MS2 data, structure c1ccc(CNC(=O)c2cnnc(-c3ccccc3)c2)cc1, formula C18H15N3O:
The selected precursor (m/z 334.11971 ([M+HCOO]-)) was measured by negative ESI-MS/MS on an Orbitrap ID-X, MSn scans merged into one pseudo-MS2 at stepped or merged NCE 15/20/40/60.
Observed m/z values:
Minor (<5%): 44.99773, 52.01909, 132.04556 | Intermediate (5-30%): 104.05069 | Dominant (>30%): 101.03970, 127.05528, 155.06144, 288.11381
